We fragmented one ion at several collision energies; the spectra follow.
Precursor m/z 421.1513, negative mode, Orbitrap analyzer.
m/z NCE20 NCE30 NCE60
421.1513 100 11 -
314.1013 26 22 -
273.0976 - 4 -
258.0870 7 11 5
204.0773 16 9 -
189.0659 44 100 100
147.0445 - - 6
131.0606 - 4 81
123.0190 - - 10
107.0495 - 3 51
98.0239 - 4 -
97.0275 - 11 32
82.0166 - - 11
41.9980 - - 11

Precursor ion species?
[M-H]-
What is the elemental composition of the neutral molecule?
C22H22N4O5
Identify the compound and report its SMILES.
O(C)c1ccc(N2CC(c3nnc(NC(=O)COc4ccc(C)cc4)o3)CC2=O)cc1
